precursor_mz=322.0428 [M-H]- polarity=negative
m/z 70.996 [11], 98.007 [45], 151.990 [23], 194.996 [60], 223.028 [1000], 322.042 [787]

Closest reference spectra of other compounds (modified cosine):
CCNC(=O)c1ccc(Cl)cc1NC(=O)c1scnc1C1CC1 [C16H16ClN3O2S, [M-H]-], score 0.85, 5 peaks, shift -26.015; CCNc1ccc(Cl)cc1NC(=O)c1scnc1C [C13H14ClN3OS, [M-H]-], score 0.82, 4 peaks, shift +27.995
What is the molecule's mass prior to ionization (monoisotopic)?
323.0495
Deduce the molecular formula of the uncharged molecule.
C14H14ClN3O2S
Which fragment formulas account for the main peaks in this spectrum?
223.028 C10H8ClN2O2-; 194.996 C8H4ClN2O2-; 98.007 C4H4NS-
Annotation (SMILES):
CCNC(=O)c1cc(Cl)ccc1NC(=O)c1scnc1C
Instrument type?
Bruker timsTOF Pro 2
Energy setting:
20 eV
CCS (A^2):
171.0
